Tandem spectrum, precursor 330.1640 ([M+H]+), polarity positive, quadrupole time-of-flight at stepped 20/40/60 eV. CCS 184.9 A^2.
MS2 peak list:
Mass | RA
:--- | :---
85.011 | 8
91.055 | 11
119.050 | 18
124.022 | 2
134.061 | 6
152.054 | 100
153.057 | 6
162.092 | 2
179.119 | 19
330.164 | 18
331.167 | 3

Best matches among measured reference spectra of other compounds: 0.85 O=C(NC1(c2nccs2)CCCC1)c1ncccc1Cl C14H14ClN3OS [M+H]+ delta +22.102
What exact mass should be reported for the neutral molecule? 329.1562
Formula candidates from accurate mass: C13H26F2NO4P (-0.1 ppm), C18H23N3OS (+1.6 ppm), C9H24ClN7O4 (-3.4 ppm), C11H20FN9S (+6.3 ppm); 39 CHNOPSFCl formulas within 10 ppm
Which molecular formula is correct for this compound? C18H23N3OS
What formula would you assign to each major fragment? 179.119 C10H15N2O+; 152.054 C8H10NS+; 134.061 C8H8NO+; 119.050 C8H7O+; 91.055 C7H7+
Resolved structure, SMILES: CC(NC(=O)c1cccc(CN(C)C)c1)c1csc(C2CC2)n1
